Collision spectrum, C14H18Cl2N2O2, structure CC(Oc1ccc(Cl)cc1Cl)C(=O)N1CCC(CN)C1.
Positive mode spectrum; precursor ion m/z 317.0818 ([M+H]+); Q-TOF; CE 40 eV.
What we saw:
- big peaks, over 30%: 82.0663 [C5H8N+] 83.0739 [C5H9N+]
- mid-size peaks, 5 to 30%: 68.0509 [C4H6N+] 125.0162 [C7H6Cl+] 126.0921 [C7H12NO+] 139.0999 [C8H13NO+] 154.0188 156.1265 [C8H16N2O+] 188.9873 [C8H7Cl2O+]
- small peaks, up to 5%: 96.0819 [C6H10N+] 98.0973 [C6H12N+] 101.1085 [C5H13N2+] 111.1046 [C7H13N+] 127.1239 [C7H15N2+] 138.0919 [C8H12NO+] 153.0112 [C8H6ClO+] 160.9928 [C7H7Cl2+]
Ion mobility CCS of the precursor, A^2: 170.4
